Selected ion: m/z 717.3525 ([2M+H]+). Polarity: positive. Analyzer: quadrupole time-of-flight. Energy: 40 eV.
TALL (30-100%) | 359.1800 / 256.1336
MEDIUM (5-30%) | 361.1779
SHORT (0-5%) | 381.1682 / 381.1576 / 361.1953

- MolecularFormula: C20H26N2O2S
- Which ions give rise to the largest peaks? 256.1336 C16H18NO2+
- Name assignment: 2-{bicyclo[2.2.1]heptan-2-yl}-N-[3-(thiomorpholine-4-carbonyl)phenyl]acetamide
- Inferred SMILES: C12CCC(C1)C(CC(=O)Nc1cccc(C(=O)N3CCSCC3)c1)C2
